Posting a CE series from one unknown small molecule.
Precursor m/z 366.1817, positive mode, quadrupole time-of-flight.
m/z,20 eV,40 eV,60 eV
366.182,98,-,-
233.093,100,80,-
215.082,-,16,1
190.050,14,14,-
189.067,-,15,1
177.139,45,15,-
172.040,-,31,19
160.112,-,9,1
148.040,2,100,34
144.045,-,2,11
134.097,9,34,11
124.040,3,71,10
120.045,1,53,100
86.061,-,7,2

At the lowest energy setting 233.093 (C12H13N2O3+) is the base peak; at the highest, 120.045 (C7H6NO+) is.
Adduct	[M+H]+
Fragments	233.093 C12H13N2O3+; 215.082 C12H11N2O2+; 190.050 C10H8NO3+; 189.067 C10H9N2O2+; 177.139 C11H17N2+; 172.040 C10H6NO2+; 148.040 C8H6NO2+; 144.045 C9H6NO+
Formula	C21H23N3O3
Name	2-[2-(4-methyl-2-phenylpiperazin-1-yl)-2-oxoethyl]-3,4-dihydro-2H-1,4-benzoxazin-3-one
Smiles	CN1CCN(C(=O)CC2Oc3ccccc3NC2=O)C(c2ccccc2)C1
